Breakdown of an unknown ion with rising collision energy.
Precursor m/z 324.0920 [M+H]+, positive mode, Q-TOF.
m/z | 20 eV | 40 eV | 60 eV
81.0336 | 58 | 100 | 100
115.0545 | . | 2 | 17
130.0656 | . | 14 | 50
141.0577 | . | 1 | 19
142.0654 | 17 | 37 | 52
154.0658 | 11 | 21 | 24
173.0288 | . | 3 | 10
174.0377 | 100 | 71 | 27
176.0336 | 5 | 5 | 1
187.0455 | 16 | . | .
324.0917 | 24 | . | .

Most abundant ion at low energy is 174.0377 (C10H8NS+); at high energy it is 81.0336 (C5H5O+).
Formula: C16H13N5OS
Smiles: c1coc(Cn2nnnc2SCc2cccc3cccnc23)c1
